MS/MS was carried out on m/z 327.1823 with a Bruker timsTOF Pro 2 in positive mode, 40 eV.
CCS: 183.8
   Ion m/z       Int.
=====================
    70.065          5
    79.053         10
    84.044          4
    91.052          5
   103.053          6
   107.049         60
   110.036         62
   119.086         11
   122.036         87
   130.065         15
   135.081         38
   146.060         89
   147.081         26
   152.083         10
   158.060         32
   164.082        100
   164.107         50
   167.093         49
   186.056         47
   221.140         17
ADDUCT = [M+H]+
FORMULA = C18H22N4O2
PRECURSOR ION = C18H23N4O2+
FRAGMENTS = 164.082 C8H10N3O+, 146.060 C9H8NO+, 122.036 C5H4N3O+, 110.036 C4H4N3O+, 107.049 C7H7O+
RDBE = 10
SMILES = N(C(=O)N1Cc2ccccc2OCC1C)c1cnn(C2CCC2)c1
